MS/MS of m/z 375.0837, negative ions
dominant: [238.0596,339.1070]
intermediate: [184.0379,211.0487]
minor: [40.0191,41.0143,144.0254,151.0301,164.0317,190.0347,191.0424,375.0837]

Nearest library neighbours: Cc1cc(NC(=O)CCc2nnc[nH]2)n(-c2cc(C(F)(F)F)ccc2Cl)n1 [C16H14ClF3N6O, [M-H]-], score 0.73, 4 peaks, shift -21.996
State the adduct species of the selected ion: [M+Cl]-
Which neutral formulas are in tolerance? C20H18ClFN2 (+0.1 ppm), C11H20F4O7 (-0.6 ppm), C15H15F3N4O2 (-1.2 ppm), C16H20O8 (-4.5 ppm); 39 CHNOPSFCl formulas within 5 ppm
Predicted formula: C15H15F3N4O2
Assign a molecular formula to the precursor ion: C15H15ClF3N4O2-
What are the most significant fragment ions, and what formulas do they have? 339.1070 C15H14F3N4O2-, 238.0596 C11H7F3N3-, 151.0301 C10H3N2-
In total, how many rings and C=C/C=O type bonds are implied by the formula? 9
In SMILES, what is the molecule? C(=O)(Nc1cnc(-c2cccc(C(F)(F)F)c2)cn1)NC(C)CO
MS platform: Orbitrap ID-X, MSn scans merged into one pseudo-MS2
Which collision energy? merged NCE 15/20/40/60
